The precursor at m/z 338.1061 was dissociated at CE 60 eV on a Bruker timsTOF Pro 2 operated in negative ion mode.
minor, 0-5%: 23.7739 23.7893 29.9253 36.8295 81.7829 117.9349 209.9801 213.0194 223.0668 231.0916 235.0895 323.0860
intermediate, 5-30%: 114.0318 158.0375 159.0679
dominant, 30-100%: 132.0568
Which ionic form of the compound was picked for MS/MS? [M-H]-. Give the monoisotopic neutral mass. 339.1132. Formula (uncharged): C17H14FN5O2. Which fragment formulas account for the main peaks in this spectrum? 159.0679 C8H7N4-. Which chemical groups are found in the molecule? amide; benzene ring; aryl fluoride. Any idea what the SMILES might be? O=C(CNC(=O)c1ccccc1F)Nc1cccc(-n2cnnc2)c1.
